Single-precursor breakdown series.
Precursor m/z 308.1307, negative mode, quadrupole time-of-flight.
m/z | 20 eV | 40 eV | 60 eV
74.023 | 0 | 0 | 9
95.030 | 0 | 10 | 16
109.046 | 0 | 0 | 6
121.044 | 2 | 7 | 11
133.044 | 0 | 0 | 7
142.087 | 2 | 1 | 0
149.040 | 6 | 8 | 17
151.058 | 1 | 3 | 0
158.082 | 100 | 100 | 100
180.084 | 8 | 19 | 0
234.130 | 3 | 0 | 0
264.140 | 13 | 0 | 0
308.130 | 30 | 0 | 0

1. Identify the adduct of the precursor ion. [M-H]-
2. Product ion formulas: 264.140 C15H19FNO2-, 180.084 C10H11FNO-, 158.082 C7H12NO3-, 121.044 C8H6F-, 95.030 C6H4F-
3. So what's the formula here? C16H20FNO4
4. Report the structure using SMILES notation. O=C(O)CN(C(=O)CCc1ccc(F)cc1)C1CCOCC1
